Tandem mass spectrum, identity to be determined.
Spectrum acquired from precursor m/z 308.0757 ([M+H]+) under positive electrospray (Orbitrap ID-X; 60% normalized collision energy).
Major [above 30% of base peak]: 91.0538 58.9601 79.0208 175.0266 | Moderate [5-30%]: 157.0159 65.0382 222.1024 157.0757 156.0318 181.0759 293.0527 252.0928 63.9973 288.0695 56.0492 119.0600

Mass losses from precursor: CH3 (a methyl radical) to 293.0527; FH (hydrogen fluoride) to 288.0695. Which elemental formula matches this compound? C15H12ClF2N3. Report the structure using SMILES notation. Cc1ccc(-c2cc3nc(C)cc(C(F)(F)Cl)n3n2)cc1.
